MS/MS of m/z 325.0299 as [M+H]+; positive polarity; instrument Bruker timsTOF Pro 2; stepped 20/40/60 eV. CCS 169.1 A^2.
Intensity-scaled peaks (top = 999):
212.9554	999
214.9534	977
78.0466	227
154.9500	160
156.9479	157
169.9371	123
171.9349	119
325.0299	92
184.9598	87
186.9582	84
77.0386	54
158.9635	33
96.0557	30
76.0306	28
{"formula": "C12H13BrN4O2", "smiles": "COc1ccc(C(=O)NCc2ncnn2C)cc1Br", "name": "3-bromo-4-methoxy-N-[(1-methyl-1H-1,2,4-triazol-5-yl)methyl]benzamide"}
